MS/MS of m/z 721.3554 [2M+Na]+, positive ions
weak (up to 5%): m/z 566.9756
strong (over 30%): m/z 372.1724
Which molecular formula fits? C18H27N3O2S
Instrument: Bruker timsTOF Pro 2
Which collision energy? 40 eV
CCS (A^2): 263.2
